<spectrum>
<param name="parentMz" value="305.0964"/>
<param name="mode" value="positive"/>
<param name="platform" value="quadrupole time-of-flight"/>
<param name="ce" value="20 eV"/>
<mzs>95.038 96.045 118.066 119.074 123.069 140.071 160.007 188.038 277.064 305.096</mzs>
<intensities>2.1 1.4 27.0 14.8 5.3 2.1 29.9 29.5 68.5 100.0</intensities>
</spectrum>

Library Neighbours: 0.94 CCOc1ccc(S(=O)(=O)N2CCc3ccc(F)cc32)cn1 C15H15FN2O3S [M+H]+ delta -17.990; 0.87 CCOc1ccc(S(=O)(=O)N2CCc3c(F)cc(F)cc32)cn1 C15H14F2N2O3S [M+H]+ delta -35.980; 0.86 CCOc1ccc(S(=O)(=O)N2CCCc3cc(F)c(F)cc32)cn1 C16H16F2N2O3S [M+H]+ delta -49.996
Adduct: [M+H]+
Formula: C15H16N2O3S
Groups: aniline nitrogen, sulfonamide, benzene ring, pyridine
Smiles: CCOc1ccc(S(=O)(=O)N2CCc3ccccc32)cn1
